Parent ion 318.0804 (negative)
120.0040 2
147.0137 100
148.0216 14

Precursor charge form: [M-H]-. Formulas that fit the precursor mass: C19H14ClN3 (+0.2 ppm), C16H17NO4S (-0.5 ppm), C12H13N7O2S (+7.9 ppm); 56 CHNOPSFCl formulas within 10 ppm. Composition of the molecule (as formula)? C16H17NO4S. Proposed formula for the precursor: C16H16NO4S-. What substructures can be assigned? carboxylic acid, amide, benzene ring, thiophene. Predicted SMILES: O=C(CCC1CCCO1)Nc1ccc2sc(C(=O)O)cc2c1. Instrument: Bruker timsTOF Pro 2. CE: 60 eV. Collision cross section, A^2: 262.5.
